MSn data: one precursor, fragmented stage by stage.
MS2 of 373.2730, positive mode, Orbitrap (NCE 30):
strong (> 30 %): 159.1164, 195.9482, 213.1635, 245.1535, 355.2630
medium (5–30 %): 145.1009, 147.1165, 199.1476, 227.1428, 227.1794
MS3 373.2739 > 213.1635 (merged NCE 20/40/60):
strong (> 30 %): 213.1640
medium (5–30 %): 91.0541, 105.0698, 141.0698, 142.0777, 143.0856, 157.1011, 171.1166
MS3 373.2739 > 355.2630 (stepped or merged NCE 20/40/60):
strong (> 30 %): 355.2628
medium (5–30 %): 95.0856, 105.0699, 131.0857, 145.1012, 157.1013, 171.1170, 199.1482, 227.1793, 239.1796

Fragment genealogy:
C24H37O3+ -(C8H16O3)-> C16H21+
C24H37O3+ -(H2O)-> C24H35O2+
How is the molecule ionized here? [M+H-2H2O]+. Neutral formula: C24H40O5. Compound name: cholic acid. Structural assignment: CC(CCC(=O)O)C1CCC2C3C(O)CC4CC(O)CCC4(C)C3CC(O)C12C.
